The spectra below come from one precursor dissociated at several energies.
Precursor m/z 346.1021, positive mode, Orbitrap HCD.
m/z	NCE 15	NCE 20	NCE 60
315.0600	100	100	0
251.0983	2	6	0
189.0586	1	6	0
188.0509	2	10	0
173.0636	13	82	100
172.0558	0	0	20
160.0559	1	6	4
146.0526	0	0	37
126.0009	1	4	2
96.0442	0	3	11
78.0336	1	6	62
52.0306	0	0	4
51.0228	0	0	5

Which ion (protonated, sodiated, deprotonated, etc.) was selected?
[M+H]+
Main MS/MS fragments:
315.0600 C16H12FN2O2S+, 172.0558 C11H7FN+, 78.0336 C5H4N+
What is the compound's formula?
C17H16FN3O2S
Structural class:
Substituted pyrroles
Top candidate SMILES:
CNCc1cc(-c2ccccc2F)n(S(=O)(=O)c2cccnc2)c1
What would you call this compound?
Vonoprazan
